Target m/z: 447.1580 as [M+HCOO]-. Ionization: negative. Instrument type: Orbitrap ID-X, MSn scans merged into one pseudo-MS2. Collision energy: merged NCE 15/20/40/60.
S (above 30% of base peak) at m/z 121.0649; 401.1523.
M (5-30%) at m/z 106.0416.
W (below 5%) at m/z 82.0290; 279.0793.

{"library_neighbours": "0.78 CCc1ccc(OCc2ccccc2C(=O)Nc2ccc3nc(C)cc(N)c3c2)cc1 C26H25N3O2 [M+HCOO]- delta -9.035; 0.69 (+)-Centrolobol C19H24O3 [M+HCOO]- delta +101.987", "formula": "C21H26N2O4S", "precursor_ion": "C22H27N2O6S-", "groups": "lactam; sulfonamide; benzene ring", "smiles": "CCc1ccc(OCCCNS(=O)(=O)c2ccc(C3CNC(=O)C3)cc2)cc1", "name": "N-[3-(4-ethylphenoxy)propyl]-4-(5-oxopyrrolidin-3-yl)benzenesulfonamide"}
